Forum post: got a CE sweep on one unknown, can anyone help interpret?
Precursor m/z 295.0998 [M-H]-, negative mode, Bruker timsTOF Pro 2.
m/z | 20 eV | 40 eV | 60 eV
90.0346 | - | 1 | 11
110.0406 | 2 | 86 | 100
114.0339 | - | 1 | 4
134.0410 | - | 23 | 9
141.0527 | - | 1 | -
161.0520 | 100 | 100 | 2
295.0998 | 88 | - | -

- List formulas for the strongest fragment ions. 161.0520 C9H6FN2-, 90.0346 C6H4N-
- Best-fit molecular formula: C16H13FN4O
- Any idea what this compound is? 1-(4-fluorophenyl)-N-(5-methylpyridin-3-yl)-1H-pyrazole-3-carboxamide
- Proposed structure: Cc1cncc(NC(=O)c2ccn(-c3ccc(F)cc3)n2)c1
